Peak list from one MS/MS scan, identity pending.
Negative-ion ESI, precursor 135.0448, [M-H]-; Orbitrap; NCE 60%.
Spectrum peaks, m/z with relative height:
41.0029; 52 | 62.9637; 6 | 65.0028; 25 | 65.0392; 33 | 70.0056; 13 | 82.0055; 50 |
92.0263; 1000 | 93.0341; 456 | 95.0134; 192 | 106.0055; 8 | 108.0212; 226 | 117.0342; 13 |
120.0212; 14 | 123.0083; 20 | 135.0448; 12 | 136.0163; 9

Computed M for [M-H]-: 135.0448 + 1.0073 = 136.0521
Exam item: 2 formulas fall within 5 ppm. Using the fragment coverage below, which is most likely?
C8H8O2 -2.6 ppm, 98%
C3H9ClN4 +3.7 ppm, 21%
With C8H8O2, the peak at m/z 92.0263 becomes C6H4O-; with C3H9ClN4 it stays unassigned.
Top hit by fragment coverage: C8H8O2 [-2.6 ppm, RDBE 5]
Proposed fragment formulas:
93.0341 C6H5O-, loss of C2H2O
92.0263 C6H4O-, loss of C2H3O
65.0392 C5H5-, loss of C3H2O2
41.0029 C2HO-, loss of C6H6O
Substructure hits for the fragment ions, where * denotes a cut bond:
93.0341 *c1ccc(O)cc1
92.0263 *c1ccc(O)cc1
Best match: 4'-Hydroxyacetophenone (C8H8O2), SMILES CC(=O)c1ccc(O)cc1
